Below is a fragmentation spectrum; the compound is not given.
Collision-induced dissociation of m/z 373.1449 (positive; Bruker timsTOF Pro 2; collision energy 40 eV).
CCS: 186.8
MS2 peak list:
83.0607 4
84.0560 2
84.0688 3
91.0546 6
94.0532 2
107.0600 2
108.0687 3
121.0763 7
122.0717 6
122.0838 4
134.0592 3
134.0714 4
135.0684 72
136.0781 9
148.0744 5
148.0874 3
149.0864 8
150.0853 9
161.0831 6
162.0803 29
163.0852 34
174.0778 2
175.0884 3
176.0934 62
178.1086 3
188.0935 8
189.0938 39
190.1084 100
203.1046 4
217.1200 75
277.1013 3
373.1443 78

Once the [M+H]+ adduct is accounted for, M = 373.1449 - 1.0073 = 372.1376 Da.
106 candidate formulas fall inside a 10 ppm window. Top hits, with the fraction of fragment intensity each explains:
C14H21FN6O3S -1.0 ppm, 100%
C17H20N6O2S +2.1 ppm, 100%
C15H25N4O3PS -2.4 ppm, 98%
Rather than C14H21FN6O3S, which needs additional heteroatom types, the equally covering C17H20N6O2S is selected (+2.1 ppm, RDBE 11).
Major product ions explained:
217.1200 C10H13N6+, loss of C7H8O2S
203.1046 C9H11N6+, loss of C8H10O2S
190.1084 C9H12N5+, loss of C8H9NO2S
188.0935 C9H10N5+, loss of C8H11NO2S
178.1086 C8H12N5+, loss of C9H9NO2S
176.0934 C8H10N5+, loss of C9H11NO2S
161.0831 C8H9N4+, loss of C9H12N2O2S
91.0546 C7H7+, loss of C10H14N6O2S
83.0607 C4H7N2+, loss of C13H14N4O2S
Compound: Cc1cccc(S(=O)(=O)N2CCN(c3ccc4nnc(C)n4n3)CC2)c1; Formula: C17H20N6O2S
